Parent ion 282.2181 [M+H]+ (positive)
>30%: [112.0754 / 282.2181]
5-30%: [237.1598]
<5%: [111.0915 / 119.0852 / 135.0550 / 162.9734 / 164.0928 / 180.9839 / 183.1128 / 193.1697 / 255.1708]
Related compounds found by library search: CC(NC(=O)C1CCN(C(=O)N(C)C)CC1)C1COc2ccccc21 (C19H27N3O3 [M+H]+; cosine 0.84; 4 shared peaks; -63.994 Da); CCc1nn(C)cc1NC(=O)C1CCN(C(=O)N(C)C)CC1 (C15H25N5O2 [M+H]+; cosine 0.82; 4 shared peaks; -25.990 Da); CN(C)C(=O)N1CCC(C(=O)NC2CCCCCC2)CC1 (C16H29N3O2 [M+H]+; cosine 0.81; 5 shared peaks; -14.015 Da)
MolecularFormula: C15H27N3O2
Best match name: N4-cyclohexyl-N1,N1-dimethylpiperidine-1,4-dicarboxamide
Annotated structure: CN(C)C(=O)N1CCC(C(=O)NC2CCCCC2)CC1
MS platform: Orbitrap ID-X
Which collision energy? NCE 20%
